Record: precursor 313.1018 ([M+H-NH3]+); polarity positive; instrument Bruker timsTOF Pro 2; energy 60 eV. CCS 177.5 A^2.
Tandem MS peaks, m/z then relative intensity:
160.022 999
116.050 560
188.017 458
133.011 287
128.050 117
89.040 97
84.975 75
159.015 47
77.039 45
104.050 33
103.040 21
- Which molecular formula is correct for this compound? C17H19N3O2S
- Fragmentation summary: 188.017 C10H6NOS+; 160.022 C9H6NS+; 89.040 C7H5+
- Which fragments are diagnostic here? 77.039 = phenyl
- Rings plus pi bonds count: 10
- Resolved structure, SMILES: NC(=O)C1(NC(=O)c2csc(-c3ccccc3)n2)CCCCC1
- Common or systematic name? N-(1-carbamoylcyclohexyl)-2-phenyl-1,3-thiazole-4-carboxamide
